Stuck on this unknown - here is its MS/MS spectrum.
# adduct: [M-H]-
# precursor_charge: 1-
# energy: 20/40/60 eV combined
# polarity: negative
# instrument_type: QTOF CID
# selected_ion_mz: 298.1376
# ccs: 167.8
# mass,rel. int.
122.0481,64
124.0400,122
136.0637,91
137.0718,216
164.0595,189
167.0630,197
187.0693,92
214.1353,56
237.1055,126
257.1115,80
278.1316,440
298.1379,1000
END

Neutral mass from [M-H]-: 298.1376 + 1.0073 = 299.1449 Da.
Candidates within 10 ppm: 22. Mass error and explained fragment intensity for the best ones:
C15H23FNO2P -0.6 ppm, 44%
C7H19F2N9S -1.1 ppm, 42%
C14H19F2N3O2 +1.1 ppm, 71%
C16H23ClFNO -1.1 ppm, 39%
C7H16F3N9O +6.3 ppm, 34%
m/z 164.0595 fits C8H8N2O2- from C14H19F2N3O2 but has no sub-formula in C15H23FNO2P.
On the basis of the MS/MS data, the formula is C14H19F2N3O2 (+1.1 ppm; 6 rings and double bonds).
Working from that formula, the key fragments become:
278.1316 C14H17FN3O2-, loss of hydrogen fluoride (FH)
257.1115 C12H15F2N2O2-, loss of acetonitrile (C2H3N)
237.1055 C12H14FN2O2-, loss of C2H4FN
164.0595 C8H8N2O2-, loss of C6H10F2N
137.0718 C7H9N2O-, loss of C7H9F2NO
136.0637 C7H8N2O-, loss of C7H10F2NO
122.0481 C6H6N2O-, loss of C8H12F2NO
For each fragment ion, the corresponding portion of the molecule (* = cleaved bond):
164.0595 *C(=O)Nc1c(C)noc1C1CC1
137.0718 *Nc1c(C)noc1C1CC1
136.0637 *Nc1c(C)noc1C1CC1
122.0481 *Nc1c(*)noc1C1CC1
The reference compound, Cc1noc(C2CC2)c1NC(=O)N1CCCC(F)(F)CC1, has the formula C14H19F2N3O2.
